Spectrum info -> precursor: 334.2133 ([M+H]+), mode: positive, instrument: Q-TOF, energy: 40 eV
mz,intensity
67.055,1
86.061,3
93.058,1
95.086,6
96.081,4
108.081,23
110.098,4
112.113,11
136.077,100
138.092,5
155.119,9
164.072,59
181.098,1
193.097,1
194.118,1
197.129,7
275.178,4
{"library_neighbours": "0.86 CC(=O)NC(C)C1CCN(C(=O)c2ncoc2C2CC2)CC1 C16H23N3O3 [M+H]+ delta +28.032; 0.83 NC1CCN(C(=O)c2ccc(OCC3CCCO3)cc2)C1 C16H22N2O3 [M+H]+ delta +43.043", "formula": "C18H27N3O3", "fragments": "164.072 C9H10NO2+; 136.077 C8H10NO+; 108.081 C7H10N+", "smiles": "C(=O)(c1oc(CC2CC2)nc1C)N1CCC(C(C)NC(C)=O)CC1"}
